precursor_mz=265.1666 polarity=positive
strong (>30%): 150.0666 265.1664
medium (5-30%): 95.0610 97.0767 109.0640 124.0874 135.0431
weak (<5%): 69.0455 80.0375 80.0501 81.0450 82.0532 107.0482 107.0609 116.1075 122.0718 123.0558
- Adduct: [M+H]+
- What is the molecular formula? C13H20N4O2
- Exercise: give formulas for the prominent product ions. 150.0666 C7H8N3O+; 124.0874 C6H10N3+; 109.0640 C7H9O+; 97.0767 C5H9N2+; 95.0610 C5H7N2+
- Molecular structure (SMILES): CCc1ncc(NC(=O)NC2CCOC2(C)C)cn1
- Instrument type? Bruker timsTOF Pro 2
- Energy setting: 20/40/60 eV combined
- CCS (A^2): 165.4
